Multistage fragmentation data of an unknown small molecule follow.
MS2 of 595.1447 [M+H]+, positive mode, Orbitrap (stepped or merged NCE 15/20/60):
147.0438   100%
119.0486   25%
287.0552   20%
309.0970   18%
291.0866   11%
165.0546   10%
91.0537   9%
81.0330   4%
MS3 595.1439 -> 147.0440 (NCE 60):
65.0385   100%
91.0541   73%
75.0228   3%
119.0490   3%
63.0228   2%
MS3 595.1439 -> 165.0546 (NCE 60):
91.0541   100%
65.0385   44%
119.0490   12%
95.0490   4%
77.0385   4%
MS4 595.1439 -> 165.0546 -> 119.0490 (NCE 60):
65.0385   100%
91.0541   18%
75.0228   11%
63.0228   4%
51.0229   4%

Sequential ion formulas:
C30H27O13+ -(C21H20O11)-> C9H7O2+
C30H27O13+ -(C21H18O10)-> C9H9O3+ -(CH2O2)-> C8H7O+
Question: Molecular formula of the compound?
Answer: C30H26O13
Question: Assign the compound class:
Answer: Phenylpropanoids and polyketides > Flavonoids > Flavonoid glycosides
Question: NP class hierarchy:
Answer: Shikimates and Phenylpropanoids / Flavonoids
Question: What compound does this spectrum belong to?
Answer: Tiliroside
Question: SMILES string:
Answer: O=C(C=Cc1ccc(O)cc1)OCC1OC(Oc2c(-c3ccc(O)cc3)oc3cc(O)cc(O)c3c2=O)C(O)C(O)C1O
